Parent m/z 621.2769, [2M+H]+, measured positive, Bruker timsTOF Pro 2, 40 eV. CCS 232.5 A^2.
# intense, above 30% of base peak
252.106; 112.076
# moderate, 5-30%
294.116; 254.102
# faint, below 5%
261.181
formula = C15H22N2O3S
rdbe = 6
smiles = CC(C)c1ccc(S(=O)(=O)NC2(CC(N)=O)CCC2)cc1
name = 2-{1-[4-(propan-2-yl)benzenesulfonamido]cyclobutyl}acetamide
